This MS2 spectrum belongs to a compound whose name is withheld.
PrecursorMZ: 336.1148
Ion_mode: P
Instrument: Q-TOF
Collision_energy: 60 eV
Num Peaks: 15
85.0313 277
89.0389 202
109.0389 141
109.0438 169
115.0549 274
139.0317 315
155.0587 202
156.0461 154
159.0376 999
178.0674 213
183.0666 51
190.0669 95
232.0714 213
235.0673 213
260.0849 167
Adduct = [M+H]+
Formula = C16H15F2N3O3
Smiles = c1(C2CC2C(=O)O)ccc(NC(=O)c2cnn(C)c2C(F)F)cc1
